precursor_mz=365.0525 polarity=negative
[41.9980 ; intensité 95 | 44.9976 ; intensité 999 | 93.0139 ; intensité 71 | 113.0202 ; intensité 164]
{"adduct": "[M+HCOO]-", "neutral_mass": "320.0543", "formula": "C14H10F2N4OS", "instrument": "Orbitrap ID-X", "collision_energy": "NCE 60"}
